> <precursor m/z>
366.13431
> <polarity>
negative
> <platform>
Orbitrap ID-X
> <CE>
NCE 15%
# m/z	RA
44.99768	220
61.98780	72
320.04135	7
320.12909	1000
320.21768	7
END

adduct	[M+HCOO]-
formula	C20H19NO3
class	Organic oxygen compounds > Organooxygen compounds
smiles	Cc1c(C(=O)c2ccccc2)oc2cc(NC(=O)C(C)C)ccc12
